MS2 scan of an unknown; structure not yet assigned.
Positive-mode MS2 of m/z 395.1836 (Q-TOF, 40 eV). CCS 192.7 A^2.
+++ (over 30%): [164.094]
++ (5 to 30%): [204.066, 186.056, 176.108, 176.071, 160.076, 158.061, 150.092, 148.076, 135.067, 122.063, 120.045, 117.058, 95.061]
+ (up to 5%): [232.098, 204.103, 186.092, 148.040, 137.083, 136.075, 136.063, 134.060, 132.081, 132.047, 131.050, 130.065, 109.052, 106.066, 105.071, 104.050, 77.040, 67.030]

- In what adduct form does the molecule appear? [M+H]+
- Determine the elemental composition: C20H22N6O3
- What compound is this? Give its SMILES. CCNc1cnc(-c2noc(C3CC(=O)N(c4ccccc4OCC)C3)n2)cn1
